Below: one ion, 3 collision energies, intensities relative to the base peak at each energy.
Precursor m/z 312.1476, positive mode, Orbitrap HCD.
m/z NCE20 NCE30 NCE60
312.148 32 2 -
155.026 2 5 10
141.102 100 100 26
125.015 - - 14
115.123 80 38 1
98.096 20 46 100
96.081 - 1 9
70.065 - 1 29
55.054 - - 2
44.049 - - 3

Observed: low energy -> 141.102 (C7H13N2O+) base peak; high energy -> 98.096 (C6H12N+) base peak.
1. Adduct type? [M+H]+
2. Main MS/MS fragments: 141.102 C7H13N2O+; 125.015 C7H6Cl+; 115.123 C6H15N2+; 98.096 C6H12N+; 70.065 C4H8N+
3. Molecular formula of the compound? C15H22ClN3O2
4. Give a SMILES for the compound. COc1cc(Cl)ccc1CNC(=O)NCC1CCCN1C
